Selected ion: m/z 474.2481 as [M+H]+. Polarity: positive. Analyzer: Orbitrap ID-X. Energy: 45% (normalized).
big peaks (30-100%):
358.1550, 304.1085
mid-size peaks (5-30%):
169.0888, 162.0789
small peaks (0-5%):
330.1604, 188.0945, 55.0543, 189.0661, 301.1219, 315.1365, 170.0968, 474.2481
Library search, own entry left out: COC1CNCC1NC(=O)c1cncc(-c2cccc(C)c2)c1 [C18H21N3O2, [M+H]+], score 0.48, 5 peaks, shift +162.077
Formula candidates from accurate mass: C22H31F4N5O2 (-1.2 ppm), C27H31N5O3 (-3.9 ppm), C20H39ClF2N3O3P (+4.8 ppm); 68 CHNOPSFCl formulas within 5 ppm
Determine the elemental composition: C27H31N5O3
Structure, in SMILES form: COc1cc(C(=O)N2CCC(O)C(N)C2)cc2nc(-c3cc4ccccc4n3CC3CC3)n(C)c12
